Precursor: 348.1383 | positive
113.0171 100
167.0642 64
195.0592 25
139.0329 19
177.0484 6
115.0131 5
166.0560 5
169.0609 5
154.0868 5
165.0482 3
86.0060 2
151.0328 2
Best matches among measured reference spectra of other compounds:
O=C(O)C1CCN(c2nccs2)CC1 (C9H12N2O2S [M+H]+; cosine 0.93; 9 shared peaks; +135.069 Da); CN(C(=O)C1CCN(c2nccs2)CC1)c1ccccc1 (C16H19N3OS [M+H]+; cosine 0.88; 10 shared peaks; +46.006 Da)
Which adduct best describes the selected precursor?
[M+H]+
Possible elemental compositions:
C13H24ClF2NO5 (-0.2 ppm), C17H21N3O3S (+1.9 ppm), C10H24ClFN5O3P (+6.0 ppm); 71 CHNOPSFCl formulas within 10 ppm
Which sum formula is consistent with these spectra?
C17H21N3O3S
Write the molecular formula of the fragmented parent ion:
C17H22N3O3S+
RDB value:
9
What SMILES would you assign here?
COc1cc(NC(=O)C2CCN(c3nccs3)CC2)cc(OC)c1
Instrument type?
Bruker timsTOF Pro 2
Energy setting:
40 eV
CCS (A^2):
186.8
